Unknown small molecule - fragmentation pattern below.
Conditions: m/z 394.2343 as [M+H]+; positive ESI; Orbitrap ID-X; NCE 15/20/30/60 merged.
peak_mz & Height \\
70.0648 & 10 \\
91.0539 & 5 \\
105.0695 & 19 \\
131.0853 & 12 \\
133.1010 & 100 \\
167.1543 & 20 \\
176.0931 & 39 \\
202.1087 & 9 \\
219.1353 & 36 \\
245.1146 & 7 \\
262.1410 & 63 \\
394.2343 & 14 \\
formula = C21H27N7O
smiles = Cc1cc(C)cc(C(C)NC(=O)N2CCN(c3ncnc4c3cnn4C)CC2)c1
